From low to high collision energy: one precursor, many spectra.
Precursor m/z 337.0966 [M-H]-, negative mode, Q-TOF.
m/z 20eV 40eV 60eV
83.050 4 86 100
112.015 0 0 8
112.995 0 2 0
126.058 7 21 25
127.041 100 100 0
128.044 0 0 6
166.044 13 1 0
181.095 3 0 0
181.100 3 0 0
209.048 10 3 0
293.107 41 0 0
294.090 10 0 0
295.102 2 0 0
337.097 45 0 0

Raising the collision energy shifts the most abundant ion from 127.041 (C6H7O3-) to 83.050 (C5H7O-).
Question: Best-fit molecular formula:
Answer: C16H19ClN2O4
Question: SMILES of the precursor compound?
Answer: CC(C)(CC(=O)N1CCNC(=O)C1c1ccccc1Cl)C(=O)O
